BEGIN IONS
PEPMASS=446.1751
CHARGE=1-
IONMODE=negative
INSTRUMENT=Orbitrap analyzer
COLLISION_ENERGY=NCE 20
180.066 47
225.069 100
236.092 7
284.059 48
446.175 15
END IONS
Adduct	[M-H]-
Formula	C22H29N3O5S
Fragments	284.059 C12H14NO5S-; 225.069 C10H13N2O2S-; 180.066 C9H10NO3-
Rdbe	10
Smiles	COc1cc(OC)cc(C(=O)NCCCS(=O)(=O)N2CCN(c3ccccc3)CC2)c1
